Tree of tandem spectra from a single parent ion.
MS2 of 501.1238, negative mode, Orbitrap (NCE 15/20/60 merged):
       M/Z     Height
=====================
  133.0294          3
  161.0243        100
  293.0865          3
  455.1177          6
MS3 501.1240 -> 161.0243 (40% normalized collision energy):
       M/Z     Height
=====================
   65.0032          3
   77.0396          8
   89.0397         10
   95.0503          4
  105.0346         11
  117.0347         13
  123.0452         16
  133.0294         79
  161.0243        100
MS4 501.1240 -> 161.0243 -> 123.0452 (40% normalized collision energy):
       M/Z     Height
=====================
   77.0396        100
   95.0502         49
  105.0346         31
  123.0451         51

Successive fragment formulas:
C21H25O14- -(C12H20O11)-> C9H5O3-
Precursor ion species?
[M+HCOO]-
What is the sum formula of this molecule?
C20H24O12
Identify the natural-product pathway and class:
Shikimates and Phenylpropanoids > Coumarins > Simple coumarins
Name:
apiosylskimmin
Report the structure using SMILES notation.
O=c1ccc2ccc(OC3OC(COC4OCC(O)(CO)C4O)C(O)C(O)C3O)cc2o1
